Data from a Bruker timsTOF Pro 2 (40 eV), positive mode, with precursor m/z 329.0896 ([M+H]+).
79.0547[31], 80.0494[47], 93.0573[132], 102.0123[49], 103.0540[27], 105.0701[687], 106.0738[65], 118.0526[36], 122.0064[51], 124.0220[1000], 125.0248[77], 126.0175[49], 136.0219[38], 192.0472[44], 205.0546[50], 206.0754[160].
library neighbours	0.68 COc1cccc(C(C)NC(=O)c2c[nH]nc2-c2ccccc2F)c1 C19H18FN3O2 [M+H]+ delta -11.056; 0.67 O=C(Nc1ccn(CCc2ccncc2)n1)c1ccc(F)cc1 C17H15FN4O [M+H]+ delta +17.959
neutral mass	328.0816
formula	C16H16N4S2
precursor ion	C16H17N4S2+
smiles	c1ccc(CCNc2nnc(SCc3ccccn3)s2)cc1
